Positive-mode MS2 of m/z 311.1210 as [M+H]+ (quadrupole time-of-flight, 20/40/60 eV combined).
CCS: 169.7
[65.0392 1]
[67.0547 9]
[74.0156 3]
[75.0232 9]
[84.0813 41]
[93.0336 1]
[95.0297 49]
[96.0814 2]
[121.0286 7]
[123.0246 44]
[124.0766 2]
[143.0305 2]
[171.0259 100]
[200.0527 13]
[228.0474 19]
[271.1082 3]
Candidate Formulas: C10H14N8O4 (-0.2 ppm), C10H22N4O3S2 (+1.3 ppm), C15H16F2N2O3 (+2.7 ppm); 44 CHNOPSFCl formulas within 10 ppm
Formula: C15H16F2N2O3
Fragments: 228.0474 C10H8F2NO3+, 171.0259 C8H5F2O2+, 123.0246 C7H4FO+, 95.0297 C6H4F+, 84.0813 C5H10N+
Smiles: O=C(NCC(=O)N1CC2(CC2)C1)c1ccccc1OC(F)F
